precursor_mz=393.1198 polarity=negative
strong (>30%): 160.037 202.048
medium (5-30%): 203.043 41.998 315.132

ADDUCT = [M+Cl]-
NEUTRAL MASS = 358.1504
FORMULA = C17H21F3N2O3
DIAGNOSTIC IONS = 41.998 = cyanate
SMILES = CC(=O)Nc1cc(C(=O)NC2CCC(CO)CC2)cc(C(F)(F)F)c1
INSTRUMENT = Orbitrap ID-X
COLLISION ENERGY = 60% (normalized)
